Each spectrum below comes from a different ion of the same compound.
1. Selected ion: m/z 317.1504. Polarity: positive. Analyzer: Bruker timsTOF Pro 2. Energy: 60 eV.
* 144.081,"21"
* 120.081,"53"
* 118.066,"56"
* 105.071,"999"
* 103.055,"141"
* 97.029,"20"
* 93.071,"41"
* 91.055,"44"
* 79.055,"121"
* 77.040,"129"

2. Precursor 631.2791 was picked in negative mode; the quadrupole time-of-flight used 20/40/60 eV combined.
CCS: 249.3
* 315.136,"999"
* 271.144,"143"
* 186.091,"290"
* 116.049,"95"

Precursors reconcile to 316.1431 from 317.1504 as [M+H]+, 316.1432 from 631.2791 as [2M-H]-.
1. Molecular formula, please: C17H20N2O4
2. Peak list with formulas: from the [2M-H]- precursor, 315.136 C17H19N2O4-, 271.144 C16H19N2O2-, 186.091 C12H12NO-, 116.049 C8H6N-
3. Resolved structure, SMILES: O=C1CCCN1Cc1ccccc1CNC(=O)C1(C(=O)O)CC1
